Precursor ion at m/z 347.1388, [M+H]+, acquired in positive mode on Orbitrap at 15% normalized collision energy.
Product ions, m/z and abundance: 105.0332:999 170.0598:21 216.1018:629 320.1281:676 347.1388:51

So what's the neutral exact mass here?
346.1317
Precursor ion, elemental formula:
C21H19N2O3+
Give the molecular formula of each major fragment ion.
320.1281 C20H18NO3+, 216.1018 C13H14NO2+, 105.0332 C7H5O+
Fragment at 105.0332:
C7H5O+
Which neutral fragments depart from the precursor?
CHN (hydrogen cyanide) to 320.1281
Are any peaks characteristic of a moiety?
105.0332 = benzoyl
Anyone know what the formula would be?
C21H18N2O3
Determine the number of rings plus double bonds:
14
What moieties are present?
ester; amide; nitrile; benzene ring
Please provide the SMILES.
CCOC(=O)CC1(C#N)c2ccccc2C=CN1C(=O)c1ccccc1
